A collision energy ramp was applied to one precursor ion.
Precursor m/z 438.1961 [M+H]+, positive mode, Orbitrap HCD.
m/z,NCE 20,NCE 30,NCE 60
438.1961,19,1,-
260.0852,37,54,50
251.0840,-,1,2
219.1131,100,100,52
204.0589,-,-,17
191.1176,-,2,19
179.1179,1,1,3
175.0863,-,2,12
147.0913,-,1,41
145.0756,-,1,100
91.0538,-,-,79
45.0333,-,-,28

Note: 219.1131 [C12H15N2O2+] is the top peak at low CE, replaced by 145.0756 [C9H9N2+] once the energy is high.
Q: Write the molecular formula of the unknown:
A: C23H27N5O2S
Q: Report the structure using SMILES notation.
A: CCn1c(Cc2ccccc2)nnc1SCC(=O)Nc1ccccc1N1CCOCC1
Q: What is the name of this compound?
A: 2-[(5-benzyl-4-ethyl-4H-1,2,4-triazol-3-yl)sulfanyl]-N-[2-(4-morpholinyl)phenyl]acetamide
